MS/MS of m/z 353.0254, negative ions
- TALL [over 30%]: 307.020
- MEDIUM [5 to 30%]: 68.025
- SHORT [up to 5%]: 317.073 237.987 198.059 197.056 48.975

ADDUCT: [M+HCOO]-
FORMULA: C12H13BrN4O
PRECURSOR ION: C13H14BrN4O3-
FRAGMENTS: 307.020 C12H12BrN4O-; 68.025 C2H2N3-
NEUTRAL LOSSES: CH2O2 (formic acid from the adduct) to 307.020
RDBE: 8
SMILES: Brc1ccc(NC(=O)CC(C)n2cncn2)cc1
INSTRUMENT: Orbitrap ID-X
COLLISION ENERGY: 20% (normalized)
